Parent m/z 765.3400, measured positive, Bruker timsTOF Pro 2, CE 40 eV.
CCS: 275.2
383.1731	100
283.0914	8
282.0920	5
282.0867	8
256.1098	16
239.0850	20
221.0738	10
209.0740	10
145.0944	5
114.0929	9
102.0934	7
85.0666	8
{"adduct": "[2M+H]+", "neutral_mass": "382.1659", "formula": "C19H27ClN2O4", "rdbe": "7", "groups": "methoxy; urea; benzene ring; aryl chloride", "smiles": "COc1ccc(Cl)cc1C1(CNC(=O)NC2CC(OC)C2)CCOCC1"}
